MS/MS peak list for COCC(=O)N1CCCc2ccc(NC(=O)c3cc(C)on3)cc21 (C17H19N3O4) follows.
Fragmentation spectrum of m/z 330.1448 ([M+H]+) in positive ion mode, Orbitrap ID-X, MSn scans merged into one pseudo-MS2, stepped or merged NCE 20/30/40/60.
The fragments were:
over 30%: 228.113	270.124 | 5 to 30%: 128.034	172.087	187.086	200.082	210.102	215.081	242.129	252.113	298.119	330.145
